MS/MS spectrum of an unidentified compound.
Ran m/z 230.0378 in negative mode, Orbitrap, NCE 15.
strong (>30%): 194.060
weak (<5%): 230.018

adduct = [M+Cl]-
formula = C13H9NO
class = Quinolines and derivatives
smiles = O=c1c2ccccc2[nH]c2ccccc12
name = acridone
